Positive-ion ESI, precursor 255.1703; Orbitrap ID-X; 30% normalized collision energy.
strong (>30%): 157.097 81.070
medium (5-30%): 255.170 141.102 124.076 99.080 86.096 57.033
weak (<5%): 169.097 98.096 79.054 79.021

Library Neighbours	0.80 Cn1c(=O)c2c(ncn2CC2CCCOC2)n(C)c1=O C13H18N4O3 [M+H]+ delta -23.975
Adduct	[M+H]+
Formula	C13H22N2O3
Groups	imide, urea
Smiles	CCC1(CC)NC(=O)N(CC2CCCOC2)C1=O
